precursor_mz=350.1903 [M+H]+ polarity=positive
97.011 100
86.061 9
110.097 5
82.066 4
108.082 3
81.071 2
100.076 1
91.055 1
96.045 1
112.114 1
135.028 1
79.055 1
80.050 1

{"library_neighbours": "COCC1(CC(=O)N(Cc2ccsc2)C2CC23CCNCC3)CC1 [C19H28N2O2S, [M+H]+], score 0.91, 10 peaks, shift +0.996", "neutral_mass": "349.1824", "formula": "C18H27N3O2S", "smiles": "O=C(CC1CNCCO1)N(Cc1ccsc1)C1CC12CCNCC2", "name": "N-{6-azaspiro[2.5]octan-1-yl}-2-(morpholin-2-yl)-N-[(thiophen-3-yl)methyl]acetamide", "instrument": "Bruker timsTOF Pro 2", "collision_energy": "60 eV", "ccs": "184.2"}
